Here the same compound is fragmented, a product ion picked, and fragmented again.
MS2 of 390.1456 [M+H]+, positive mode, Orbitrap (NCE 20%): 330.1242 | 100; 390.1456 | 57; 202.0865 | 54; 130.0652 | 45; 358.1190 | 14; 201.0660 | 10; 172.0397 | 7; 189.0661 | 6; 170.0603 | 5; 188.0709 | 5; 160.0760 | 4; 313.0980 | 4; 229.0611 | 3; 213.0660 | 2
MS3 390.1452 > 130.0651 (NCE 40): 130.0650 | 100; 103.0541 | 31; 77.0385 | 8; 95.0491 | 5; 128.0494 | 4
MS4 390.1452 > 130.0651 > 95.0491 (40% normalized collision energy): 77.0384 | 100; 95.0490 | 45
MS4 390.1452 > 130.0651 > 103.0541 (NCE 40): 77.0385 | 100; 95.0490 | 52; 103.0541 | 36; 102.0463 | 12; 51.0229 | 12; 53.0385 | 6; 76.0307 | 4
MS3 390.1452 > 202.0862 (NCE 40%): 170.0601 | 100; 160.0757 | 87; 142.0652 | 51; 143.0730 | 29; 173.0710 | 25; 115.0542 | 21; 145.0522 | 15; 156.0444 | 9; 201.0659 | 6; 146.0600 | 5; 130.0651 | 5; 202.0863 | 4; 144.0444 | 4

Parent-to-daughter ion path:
C22H20N3O4+ -(C13H12N2O4)-> C9H8N+ -(CHN)-> C8H7+
C22H20N3O4+ -(C10H8N2O2)-> C12H12NO2+
Q: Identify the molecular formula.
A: C22H19N3O4
Q: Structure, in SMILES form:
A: O=C(OC)C(Cc1c[nH]c2ccccc12)NC(=O)c1cc(=O)[nH]c2ccccc12
